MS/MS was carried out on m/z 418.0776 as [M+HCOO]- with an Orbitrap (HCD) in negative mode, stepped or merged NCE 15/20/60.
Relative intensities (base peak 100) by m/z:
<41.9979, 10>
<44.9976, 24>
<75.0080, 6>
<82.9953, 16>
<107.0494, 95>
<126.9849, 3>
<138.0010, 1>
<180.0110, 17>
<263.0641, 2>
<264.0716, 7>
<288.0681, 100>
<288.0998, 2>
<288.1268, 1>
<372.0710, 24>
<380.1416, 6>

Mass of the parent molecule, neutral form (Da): 373.0806
Propose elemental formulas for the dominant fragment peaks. 372.0710 C19H18NO3S2-, 180.0110 C8H6NO2S-, 107.0494 C7H7O-
Annotation, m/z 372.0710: C19H18NO3S2-
Which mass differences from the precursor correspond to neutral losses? CH2O2 (formic acid from the adduct) to 372.0710
Substructure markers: 41.9979 = cyanate
Which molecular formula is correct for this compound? C19H19NO3S2
In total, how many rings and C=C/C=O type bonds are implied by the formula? 11
Elucidated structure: Cc1ccccc1OCC(=O)NCC(O)(c1cccs1)c1cccs1
